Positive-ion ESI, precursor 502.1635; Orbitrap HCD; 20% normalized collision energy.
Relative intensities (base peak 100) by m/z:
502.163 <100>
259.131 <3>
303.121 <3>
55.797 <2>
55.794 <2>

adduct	[M+H]+
candidate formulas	C27H32ClNO2S2 (-0.2 ppm), C24H27N3O7S (-1.5 ppm), C18H30Cl2F5N3O3 (-4.4 ppm); 185 CHNOPSFCl formulas within 5 ppm
formula	C24H27N3O7S
name	Asapiprant
smiles	N1(c2ccc(-c3ncco3)c(OCC(=O)O)c2)CCN(S(=O)(=O)c2ccc(OC(C)C)cc2)CC1
